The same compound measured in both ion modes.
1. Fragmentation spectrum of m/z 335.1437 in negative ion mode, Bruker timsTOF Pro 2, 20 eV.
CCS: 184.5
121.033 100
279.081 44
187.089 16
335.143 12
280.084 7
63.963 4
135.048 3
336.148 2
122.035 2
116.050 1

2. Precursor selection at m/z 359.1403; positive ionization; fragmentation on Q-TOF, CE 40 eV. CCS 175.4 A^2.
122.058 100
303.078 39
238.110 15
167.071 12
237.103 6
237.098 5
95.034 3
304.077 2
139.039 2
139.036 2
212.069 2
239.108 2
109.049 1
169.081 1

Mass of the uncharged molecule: 336.1510 from 335.1437 as [M-H]-, 336.1511 from 359.1403 as [M+Na]+.
Which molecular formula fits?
C17H24N2O3S
What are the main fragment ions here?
from the [M+Na]+ precursor, 303.078 C13H16N2NaO3S+, 237.098 C13H14N2NaO+, 122.058 C5H9NNaO+, 95.034 C3H6NNaO+
Name:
3-(1H-indol-1-yl)-N-[2-(2-methylpropane-2-sulfonyl)ethyl]propanamide
SMILES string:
CC(C)(C)S(=O)(=O)CCNC(=O)CCn1ccc2ccccc21
